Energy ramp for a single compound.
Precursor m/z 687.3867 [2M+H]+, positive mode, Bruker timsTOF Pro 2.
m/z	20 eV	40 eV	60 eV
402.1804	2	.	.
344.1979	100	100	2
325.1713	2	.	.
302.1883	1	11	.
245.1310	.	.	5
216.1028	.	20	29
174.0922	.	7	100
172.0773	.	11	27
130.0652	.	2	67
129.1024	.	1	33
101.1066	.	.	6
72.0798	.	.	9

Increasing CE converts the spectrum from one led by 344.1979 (C19H26N3O3+) to one led by 174.0922 (C11H12NO+).
1. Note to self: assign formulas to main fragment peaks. 344.1979 C19H26N3O3+, 216.1028 C13H14NO2+, 174.0922 C11H12NO+, 172.0773 C11H10NO+, 130.0652 C9H8N+, 129.1024 C6H13N2O+
2. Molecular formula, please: C19H25N3O3
3. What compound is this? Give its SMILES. CC(=O)N1CC(CCC(=O)N2CC(=O)NCC2(C)C)c2ccccc21
4. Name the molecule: 4-[3-(1-acetyl-2,3-dihydro-1H-indol-3-yl)propanoyl]-5,5-dimethylpiperazin-2-one
